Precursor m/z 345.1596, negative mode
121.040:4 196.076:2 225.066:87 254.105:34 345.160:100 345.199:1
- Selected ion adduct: [M-H]-
- Elemental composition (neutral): C22H22N2O2
- Which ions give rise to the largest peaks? 254.105 C15H14N2O2-; 225.066 C13H9N2O2-; 121.040 C6H5N2O-
- Suggested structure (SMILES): c1cc(C(=O)NC(Cc2ccccc2)c2ccc(OCC)cc2)ccn1
- MS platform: Orbitrap ID-X
- Which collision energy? NCE 20%
